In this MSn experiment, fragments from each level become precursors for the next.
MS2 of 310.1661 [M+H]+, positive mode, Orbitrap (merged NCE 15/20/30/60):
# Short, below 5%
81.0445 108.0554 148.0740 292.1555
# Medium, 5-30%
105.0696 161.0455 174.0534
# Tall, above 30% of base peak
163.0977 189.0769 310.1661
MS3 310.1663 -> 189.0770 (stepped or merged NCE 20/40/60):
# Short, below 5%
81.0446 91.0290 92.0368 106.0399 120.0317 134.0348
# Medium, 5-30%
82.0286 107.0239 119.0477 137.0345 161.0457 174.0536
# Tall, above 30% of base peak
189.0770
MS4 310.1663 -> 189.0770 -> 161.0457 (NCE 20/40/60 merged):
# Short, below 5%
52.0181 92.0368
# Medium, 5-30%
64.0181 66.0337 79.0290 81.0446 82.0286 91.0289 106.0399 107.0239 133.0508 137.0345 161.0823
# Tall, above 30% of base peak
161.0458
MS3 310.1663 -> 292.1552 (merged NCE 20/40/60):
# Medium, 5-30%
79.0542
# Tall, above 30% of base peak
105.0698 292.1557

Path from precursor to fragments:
C17H20N5O+ -(C8H11N)-> C9H9N4O+ -(C2H4)-> C7H5N4O+
C17H20N5O+ -(H2O)-> C17H18N5+
Question: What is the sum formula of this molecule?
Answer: C17H19N5O
Question: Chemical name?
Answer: 3-{2-ETHYL-[1,2,4]TRIAZOLO[1,5-A]PYRIDIN-8-YL}-1-(2-PHENYLETHYL)UREA
Question: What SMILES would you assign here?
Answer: CCc1nc2c(NC(=O)NCCc3ccccc3)cccn2n1
